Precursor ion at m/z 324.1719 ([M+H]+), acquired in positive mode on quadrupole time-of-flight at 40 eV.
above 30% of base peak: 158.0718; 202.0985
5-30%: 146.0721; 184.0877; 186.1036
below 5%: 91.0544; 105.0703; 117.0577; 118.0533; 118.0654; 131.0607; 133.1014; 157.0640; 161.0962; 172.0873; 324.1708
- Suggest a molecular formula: C19H21N3O2
- Assigned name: 1-(3,5-dimethylphenoxy)-3-[5-(pyridin-3-yl)-1H-pyrazol-1-yl]propan-2-ol
- Identify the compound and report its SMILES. Cc1cc(C)cc(OCC(O)Cn2nccc2-c2cccnc2)c1
